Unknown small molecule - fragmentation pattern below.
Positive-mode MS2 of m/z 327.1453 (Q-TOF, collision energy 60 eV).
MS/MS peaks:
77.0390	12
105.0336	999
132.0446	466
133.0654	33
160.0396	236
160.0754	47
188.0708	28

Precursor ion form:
[M+H]+
Elemental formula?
C17H18N4O3
Propose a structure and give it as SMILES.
CCOc1ccc2cc(C(=O)NCc3nc(C4CC4)no3)[nH]c2c1
